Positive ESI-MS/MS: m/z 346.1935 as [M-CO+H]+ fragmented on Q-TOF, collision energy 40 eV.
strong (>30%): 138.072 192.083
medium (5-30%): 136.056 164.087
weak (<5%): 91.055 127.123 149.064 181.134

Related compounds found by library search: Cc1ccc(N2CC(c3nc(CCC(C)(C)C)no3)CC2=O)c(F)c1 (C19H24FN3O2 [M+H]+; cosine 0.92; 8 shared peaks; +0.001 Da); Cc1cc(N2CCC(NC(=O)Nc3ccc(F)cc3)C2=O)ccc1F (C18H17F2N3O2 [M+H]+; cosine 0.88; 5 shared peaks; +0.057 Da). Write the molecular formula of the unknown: C20H24FN3O3. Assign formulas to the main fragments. 192.083 C11H11FNO+; 138.072 C8H9FN+; 136.056 C8H7FN+. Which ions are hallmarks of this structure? 91.055 = benzyl/tropylium. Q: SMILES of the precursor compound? COc1ccc(CNC(=O)N2CCN(c3ccccc3F)CC2)cc1OC.
